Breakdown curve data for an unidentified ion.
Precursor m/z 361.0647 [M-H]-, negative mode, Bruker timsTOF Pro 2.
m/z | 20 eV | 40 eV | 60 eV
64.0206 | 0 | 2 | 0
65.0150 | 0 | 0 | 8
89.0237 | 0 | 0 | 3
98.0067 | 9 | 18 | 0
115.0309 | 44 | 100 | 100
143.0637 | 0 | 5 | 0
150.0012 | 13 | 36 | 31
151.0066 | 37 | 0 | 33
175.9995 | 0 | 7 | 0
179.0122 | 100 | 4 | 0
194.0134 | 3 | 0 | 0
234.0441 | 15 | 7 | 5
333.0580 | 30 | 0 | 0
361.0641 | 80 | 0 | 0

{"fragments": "179.0122 C7H4ClN4-; 150.0012 C7H4NOS-; 98.0067 C4H4NS-", "formula": "C15H15ClN6OS", "smiles": "Cc1cnc(C(C)(C)NC(=O)c2ccc(-n3cnnn3)cc2Cl)s1", "name": "2-chloro-N-[2-(5-methyl-1,3-thiazol-2-yl)propan-2-yl]-4-(1H-1,2,3,4-tetrazol-1-yl)benzamide"}
